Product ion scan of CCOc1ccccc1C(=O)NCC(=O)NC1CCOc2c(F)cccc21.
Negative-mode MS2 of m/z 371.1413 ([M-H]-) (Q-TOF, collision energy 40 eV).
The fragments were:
# High, 30-100%
138.036 [C7H5FNO-]; 193.062 [C9H9N2O3-]
# Mid, 5-30%
111.026 [C6H4FO-]; 136.020 [C7H3FNO-]; 136.040 [C7H6NO2-]; 166.067 [C9H9FNO-]; 175.051 [C9H7N2O2-]; 343.110 [C18H16FN2O4-]
# Low, 0-5%
99.021; 118.030 [C7H4NO-]; 132.046; 150.056 [C8H8NO2-]
Collision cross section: 188.2
